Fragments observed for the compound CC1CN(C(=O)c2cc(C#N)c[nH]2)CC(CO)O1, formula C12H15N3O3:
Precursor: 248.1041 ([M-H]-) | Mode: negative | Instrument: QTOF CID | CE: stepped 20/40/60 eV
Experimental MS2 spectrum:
90.023; 14 | 91.031; 71 | 135.020; 32 | 174.067; 5 | 188.083; 4 | 192.078; 5 | 218.094; 10 | 248.104; 100
